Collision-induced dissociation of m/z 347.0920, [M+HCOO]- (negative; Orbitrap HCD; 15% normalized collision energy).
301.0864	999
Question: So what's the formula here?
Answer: C12H18N2O5S
Question: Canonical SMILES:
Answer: CCC1COCCN1C(=O)c1coc(S(=O)(=O)NC)c1
